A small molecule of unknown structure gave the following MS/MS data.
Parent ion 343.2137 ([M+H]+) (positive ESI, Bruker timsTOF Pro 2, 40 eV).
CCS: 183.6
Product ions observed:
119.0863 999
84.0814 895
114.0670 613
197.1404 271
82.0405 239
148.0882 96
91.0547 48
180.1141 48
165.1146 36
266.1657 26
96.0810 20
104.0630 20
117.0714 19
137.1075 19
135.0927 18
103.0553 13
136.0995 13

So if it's [M+H]+, the molecule itself is 343.2137 - 1.0073 = 342.2064 Da.
Entry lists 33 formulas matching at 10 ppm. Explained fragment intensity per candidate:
C16H27FN4O3 -0.9 ppm, 100%
C17H31N2O3P -2.4 ppm, 100%
C19H26N4O2 +2.5 ppm, 100%
C12H23FN10O +7.0 ppm, 100%
Result: C19H26N4O2 (+2.5 ppm, RDBE 9). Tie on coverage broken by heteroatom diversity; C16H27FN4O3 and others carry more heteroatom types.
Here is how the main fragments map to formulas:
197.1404 C9H17N4O+, loss of C10H10O
119.0863 C9H11+, loss of C10H16N4O2
114.0670 C4H8N3O+, loss of C15H19NO
84.0814 C5H10N+, loss of C14H17N3O2; tetrahydropyridinium (piperidine type)
82.0405 C3H4N3+, loss of C16H23NO2
Substructure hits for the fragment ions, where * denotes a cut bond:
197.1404 *N1CCCCC1c1nc(COC)n[nH]1
119.0863 *Cc1c(C)cccc1C
114.0670 *c1nc(COC)n[nH]1
84.0814 *C1CCCCN1*
Our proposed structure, COCc1n[nH]c(C2CCCCN2C(=O)Cc2c(C)cccc2C)n1, matches the formula C19H26N4O2.
